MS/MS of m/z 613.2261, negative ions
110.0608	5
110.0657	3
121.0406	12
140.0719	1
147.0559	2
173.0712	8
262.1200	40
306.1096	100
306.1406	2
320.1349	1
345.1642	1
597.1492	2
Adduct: [2M-H]-
Formula: C14H17N3O5
Fragments: 306.1096 C14H16N3O5-, 262.1200 C13H16N3O3-, 121.0406 C6H5N2O-
Smiles: NC(=O)CC1(NC(=O)c2cccc(C(=O)O)n2)CCOCC1
Instrument: Bruker timsTOF Pro 2
Collision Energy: 20/40/60 eV combined
Ccs: 236.3
